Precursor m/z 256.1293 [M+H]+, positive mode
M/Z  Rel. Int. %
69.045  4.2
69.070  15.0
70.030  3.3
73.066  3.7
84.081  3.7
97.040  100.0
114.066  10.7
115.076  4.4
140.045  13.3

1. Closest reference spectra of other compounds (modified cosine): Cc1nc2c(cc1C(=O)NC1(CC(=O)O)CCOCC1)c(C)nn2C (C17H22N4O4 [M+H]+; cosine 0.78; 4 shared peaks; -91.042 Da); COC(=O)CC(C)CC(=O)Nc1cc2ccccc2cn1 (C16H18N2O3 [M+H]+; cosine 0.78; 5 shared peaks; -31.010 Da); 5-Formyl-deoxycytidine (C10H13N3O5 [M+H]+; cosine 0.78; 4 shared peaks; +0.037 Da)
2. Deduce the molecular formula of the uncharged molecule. C11H17N3O4
3. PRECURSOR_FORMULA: C11H18N3O4+
4. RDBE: 5
5. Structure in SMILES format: CCC(CC)(C(=O)O)C(=O)NC(C)c1ncon1
6. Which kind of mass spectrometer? Bruker timsTOF Pro 2
7. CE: 40 eV
8. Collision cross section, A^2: 152.8
